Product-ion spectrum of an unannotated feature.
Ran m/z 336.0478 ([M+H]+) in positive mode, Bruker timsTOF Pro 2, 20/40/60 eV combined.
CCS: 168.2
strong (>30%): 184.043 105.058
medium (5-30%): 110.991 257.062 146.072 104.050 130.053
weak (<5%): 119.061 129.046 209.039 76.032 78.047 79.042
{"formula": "C14H13N3O3S2", "smiles": "CS(=O)(=O)c1cccc(NCc2noc(-c3cccs3)n2)c1", "name": "3-methanesulfonyl-N-{[5-(thiophen-2-yl)-1,2,4-oxadiazol-3-yl]methyl}aniline"}
